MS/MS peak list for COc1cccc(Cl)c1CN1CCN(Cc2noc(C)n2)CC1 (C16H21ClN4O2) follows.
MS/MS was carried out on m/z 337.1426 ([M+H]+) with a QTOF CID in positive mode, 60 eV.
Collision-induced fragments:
mz,intensity
125.016,999
89.039,213
99.000,112
91.055,68
155.027,50
127.032,30
